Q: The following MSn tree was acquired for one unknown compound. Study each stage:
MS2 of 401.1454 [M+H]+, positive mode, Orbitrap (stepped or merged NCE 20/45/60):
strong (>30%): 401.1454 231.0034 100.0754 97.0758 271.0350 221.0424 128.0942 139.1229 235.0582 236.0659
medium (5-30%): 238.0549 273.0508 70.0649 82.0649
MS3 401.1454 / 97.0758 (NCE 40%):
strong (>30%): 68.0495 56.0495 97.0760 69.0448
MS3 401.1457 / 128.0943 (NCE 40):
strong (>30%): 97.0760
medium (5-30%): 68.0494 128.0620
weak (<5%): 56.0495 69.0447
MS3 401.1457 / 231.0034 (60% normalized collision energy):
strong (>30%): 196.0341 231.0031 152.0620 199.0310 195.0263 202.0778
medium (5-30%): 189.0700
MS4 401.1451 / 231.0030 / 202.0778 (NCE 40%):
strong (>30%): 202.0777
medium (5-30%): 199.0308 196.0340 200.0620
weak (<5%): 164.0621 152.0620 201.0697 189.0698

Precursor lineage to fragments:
C22H26ClN2OS+, minus C17H17ClOS gives C5H9N2+
C22H26ClN2OS+, minus C16H14ClS gives C6H12N2O+
C22H26ClN2OS+, minus C9H18N2O gives C13H8ClS+
Question: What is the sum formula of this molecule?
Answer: C22H25ClN2OS
Question: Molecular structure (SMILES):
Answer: OCCN1CCN(CCC=C2c3ccccc3Sc3ccc(Cl)cc32)CC1
Question: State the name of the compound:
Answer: Zuclopenthixol
